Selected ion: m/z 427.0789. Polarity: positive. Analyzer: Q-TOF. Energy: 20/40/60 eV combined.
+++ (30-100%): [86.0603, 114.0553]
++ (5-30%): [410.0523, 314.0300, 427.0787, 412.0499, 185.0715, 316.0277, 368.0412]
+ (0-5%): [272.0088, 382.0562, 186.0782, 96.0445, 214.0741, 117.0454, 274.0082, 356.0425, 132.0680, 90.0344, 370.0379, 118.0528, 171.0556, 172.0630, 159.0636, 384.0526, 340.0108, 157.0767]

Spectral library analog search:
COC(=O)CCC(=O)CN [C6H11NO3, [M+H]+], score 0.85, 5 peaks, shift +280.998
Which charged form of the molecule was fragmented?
[M+H]+
Neutral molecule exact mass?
426.0707
Neutral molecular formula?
C18H14ClF3N4O3
For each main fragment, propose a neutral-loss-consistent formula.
410.0523 C18H12ClF3N3O3+; 382.0562 C17H12ClF3N3O2+; 368.0412 C16H10ClF3N3O2+; 314.0300 C13H8ClF3N3O+; 86.0603 C4H8NO+
rdbe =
12
Functional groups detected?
amide; benzene ring; pyridine; trifluoromethyl; aryl chloride
Output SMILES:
NC(=O)CCCc1nc(-c2ccc(Oc3ncc(C(F)(F)F)cc3Cl)cc2)no1
Molecule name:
4-[3-(4-{[3-chloro-5-(trifluoromethyl)pyridin-2-yl]oxy}phenyl)-1,2,4-oxadiazol-5-yl]butanamide
